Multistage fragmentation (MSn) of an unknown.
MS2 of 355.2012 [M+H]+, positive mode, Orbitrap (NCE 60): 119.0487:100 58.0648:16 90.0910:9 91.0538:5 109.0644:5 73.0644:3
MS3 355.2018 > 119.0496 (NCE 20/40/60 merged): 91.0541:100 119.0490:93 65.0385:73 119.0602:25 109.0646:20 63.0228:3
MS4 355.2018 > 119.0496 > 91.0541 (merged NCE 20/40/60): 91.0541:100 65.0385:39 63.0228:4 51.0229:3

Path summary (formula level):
C21H27N2O3+ -(C13H20N2O2)-> C8H7O+ -(CO)-> C7H7+
What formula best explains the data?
C21H26N2O3
SMILES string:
COCCCNC(=O)C(Cc1ccccc1)NC(=O)c1ccc(C)cc1
